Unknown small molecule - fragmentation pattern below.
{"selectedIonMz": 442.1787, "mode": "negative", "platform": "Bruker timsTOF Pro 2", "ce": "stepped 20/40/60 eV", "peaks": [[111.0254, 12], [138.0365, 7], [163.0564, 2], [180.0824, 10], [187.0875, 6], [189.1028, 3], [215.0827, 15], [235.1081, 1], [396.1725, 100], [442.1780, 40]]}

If [M+HCOO]- is correct, the neutral compound is 442.1787 - 44.9982 = 397.1805 Da.
Candidate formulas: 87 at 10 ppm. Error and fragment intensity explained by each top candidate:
C23H28NO3P -0.5 ppm, 100%
C22H24FN3O3 +0.8 ppm, 100%
C18H23N9S +2.0 ppm, 100%
C25H23N3O2 +3.7 ppm, 100%
Candidates C22H24FN3O3 and C18H23N9S explain the spectrum equally; C22H24FN3O3 is correct (+0.8 ppm, RDBE 12).
Annotated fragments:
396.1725 C22H23FN3O3-, loss of formic acid from the adduct (CH2O2)
215.0827 C12H11N2O2-, loss of C11H14FNO3
187.0875 C11H11N2O-, loss of C12H14FNO4
138.0365 C7H5FNO-, loss of C16H20N2O4
111.0254 C6H4FO-, loss of C17H21N3O4
Cleaved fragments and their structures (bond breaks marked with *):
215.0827 *C(=O)NCc1cccc(C(=O)NC2CC2)c1
187.0875 *NCc1cccc(C(=O)NC2CC2)c1
111.0254 *Oc1c(*)cccc1F
Compound: C(=O)(NC1CC1)c1cccc(CNC(=O)NC2CCCOc3c(F)cccc32)c1; Formula: C22H24FN3O3
